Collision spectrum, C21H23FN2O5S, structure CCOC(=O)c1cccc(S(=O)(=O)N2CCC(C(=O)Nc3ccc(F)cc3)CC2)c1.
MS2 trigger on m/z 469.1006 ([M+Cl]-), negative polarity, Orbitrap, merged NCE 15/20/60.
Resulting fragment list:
79.981 (7), 91.042 (8), 110.041 (11), 121.029 (21), 135.032 (17), 156.012 (24), 164.071 (29), 213.023 (10), 228.034 (100), 433.124 (92), 469.101 (39)
